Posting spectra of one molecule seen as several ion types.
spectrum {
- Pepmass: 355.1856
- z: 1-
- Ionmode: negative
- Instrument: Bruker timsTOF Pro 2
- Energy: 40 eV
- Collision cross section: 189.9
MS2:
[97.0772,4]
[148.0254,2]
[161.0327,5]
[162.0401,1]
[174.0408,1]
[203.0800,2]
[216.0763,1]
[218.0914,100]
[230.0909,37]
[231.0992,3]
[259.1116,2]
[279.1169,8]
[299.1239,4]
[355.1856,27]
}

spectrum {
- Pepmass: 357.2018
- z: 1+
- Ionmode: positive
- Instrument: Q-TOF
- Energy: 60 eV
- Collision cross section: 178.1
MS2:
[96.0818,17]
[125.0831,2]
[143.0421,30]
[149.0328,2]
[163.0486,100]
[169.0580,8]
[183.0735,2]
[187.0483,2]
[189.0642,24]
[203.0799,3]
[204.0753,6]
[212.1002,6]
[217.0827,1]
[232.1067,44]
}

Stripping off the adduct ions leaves 356.1929 from 355.1856 as [M-H]-, 356.1945 from 357.2018 as [M+H]+.
{"formula": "C16H23F3N6", "fragments": "from the [M+H]+ precursor, 232.1067 C10H13F3N3+; 189.0642 C8H8F3N2+; 163.0486 C6H6F3N2+; 143.0421 C6H5F2N2+; 96.0818 C6H10N+", "smiles": "CC(C)(C)n1ncnc1CN1CCCC(c2ncc(C(F)(F)F)[nH]2)C1", "name": "1-[(1-tert-butyl-1H-1,2,4-triazol-5-yl)methyl]-3-[5-(trifluoromethyl)-1H-imidazol-2-yl]piperidine"}
